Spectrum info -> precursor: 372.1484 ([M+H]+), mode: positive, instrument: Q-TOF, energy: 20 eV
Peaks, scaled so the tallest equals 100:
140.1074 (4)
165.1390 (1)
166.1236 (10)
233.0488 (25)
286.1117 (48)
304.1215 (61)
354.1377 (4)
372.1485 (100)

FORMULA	C20H22ClN3O2
SMILES	CC1(C)CN(C(=O)C2CC2)CCN1C(=O)c1ccc2ccc(Cl)cc2n1
NAME	7-chloro-2-(4-cyclopropanecarbonyl-2,2-dimethylpiperazine-1-carbonyl)quinoline
